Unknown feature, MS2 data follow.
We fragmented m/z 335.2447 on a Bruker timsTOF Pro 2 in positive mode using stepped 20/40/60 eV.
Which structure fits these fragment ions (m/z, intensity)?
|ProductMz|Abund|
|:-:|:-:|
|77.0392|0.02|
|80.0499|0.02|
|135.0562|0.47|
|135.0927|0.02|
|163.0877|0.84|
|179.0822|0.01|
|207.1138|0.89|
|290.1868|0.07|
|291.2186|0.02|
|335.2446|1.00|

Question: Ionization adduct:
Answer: [M+H]+
Question: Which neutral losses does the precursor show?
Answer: C2H7N (dimethylamine or ethylamine) to 290.1868
Question: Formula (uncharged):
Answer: C18H30N4O2
Question: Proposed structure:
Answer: CCn1nc2c(c1C(=O)N1CCC(N(C)C)CC1)CC(C)OC2C
